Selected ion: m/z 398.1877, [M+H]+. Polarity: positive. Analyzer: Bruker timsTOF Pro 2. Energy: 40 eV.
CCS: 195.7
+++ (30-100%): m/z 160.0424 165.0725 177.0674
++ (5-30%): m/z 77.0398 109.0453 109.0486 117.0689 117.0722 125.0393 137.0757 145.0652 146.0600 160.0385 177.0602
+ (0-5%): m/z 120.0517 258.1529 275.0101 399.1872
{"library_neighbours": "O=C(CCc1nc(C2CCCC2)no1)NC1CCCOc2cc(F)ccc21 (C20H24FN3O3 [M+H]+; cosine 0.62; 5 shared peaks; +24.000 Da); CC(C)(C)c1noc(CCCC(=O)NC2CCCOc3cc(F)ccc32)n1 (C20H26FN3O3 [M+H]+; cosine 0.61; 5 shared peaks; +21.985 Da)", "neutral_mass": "397.1802", "formula": "C22H24FN3O3", "fragments": "165.0725 C10H10FO+, 137.0757 C9H10F+, 117.0689 C9H9+", "groups": "amide, urea, benzene ring, aryl fluoride", "name": "N-cyclopropyl-3-({[(9-fluoro-2,3,4,5-tetrahydro-1-benzoxepin-5-yl)carbamoyl]amino}methyl)benzamide", "smiles": "O=C(NCc1cccc(C(=O)NC2CC2)c1)NC1CCCOc2c(F)cccc21"}
